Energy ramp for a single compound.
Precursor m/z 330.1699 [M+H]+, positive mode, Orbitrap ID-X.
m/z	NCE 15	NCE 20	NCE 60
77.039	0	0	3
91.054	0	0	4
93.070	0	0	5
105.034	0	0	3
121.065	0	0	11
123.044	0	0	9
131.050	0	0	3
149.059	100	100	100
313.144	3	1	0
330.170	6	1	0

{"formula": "C19H23NO4", "smiles": "COc1ccc(CCNCc2ccc3c(c2)OCCO3)cc1OC", "name": "N-(2,3-dihydro-1,4-benzodioxin-6-ylmethyl)-2-(3,4-dimethoxyphenyl)ethanamine"}
